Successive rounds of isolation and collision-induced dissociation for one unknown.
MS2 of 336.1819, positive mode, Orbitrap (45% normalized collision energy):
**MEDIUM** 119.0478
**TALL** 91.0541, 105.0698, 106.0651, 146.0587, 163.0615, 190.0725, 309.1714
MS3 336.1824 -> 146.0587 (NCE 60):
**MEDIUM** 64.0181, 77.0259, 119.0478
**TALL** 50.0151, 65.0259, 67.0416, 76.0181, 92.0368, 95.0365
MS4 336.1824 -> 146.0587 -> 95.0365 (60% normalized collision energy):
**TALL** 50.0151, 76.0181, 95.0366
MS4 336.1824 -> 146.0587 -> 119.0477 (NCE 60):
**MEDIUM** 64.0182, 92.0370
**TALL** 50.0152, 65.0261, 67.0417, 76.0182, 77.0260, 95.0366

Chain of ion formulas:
C19H22N5O+ -(C12H16NO)-> C7H6N4+ -(CHN)-> C6H5N3+
{"adduct": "[M+H]+", "formula": "C19H21N5O", "smiles": "CC(C)(C)C(NC(=O)c1ccnc(-n2cncn2)c1)c1ccccc1"}
